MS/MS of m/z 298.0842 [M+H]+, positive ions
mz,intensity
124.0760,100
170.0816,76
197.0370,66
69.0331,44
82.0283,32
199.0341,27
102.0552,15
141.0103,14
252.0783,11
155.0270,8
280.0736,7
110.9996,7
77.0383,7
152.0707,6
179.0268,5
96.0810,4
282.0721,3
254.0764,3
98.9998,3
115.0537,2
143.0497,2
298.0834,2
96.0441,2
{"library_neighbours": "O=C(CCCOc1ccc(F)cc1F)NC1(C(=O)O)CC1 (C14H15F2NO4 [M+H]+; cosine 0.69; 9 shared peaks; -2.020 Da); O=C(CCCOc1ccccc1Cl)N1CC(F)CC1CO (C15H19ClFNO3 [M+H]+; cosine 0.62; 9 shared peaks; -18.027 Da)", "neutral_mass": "297.0768", "formula": "C14H16ClNO4", "fragments": "252.0783 C13H15ClNO2+; 197.0370 C10H10ClO2+; 170.0816 C8H12NO3+; 141.0103 C7H6ClO+; 124.0760 C7H10NO+; 102.0552 C4H8NO2+; 82.0283 C4H4NO+; 69.0331 C4H5O+", "neutral_losses": "CH2O2 (formic acid (or H2O + CO)) to 252.0783", "diagnostic_ions": "77.0383 = phenyl", "smiles": "O=C(CCCOc1ccccc1Cl)NC1(C(=O)O)CC1", "instrument": "Bruker timsTOF Pro 2", "collision_energy": "20/40/60 eV combined", "ccs": "165.4"}
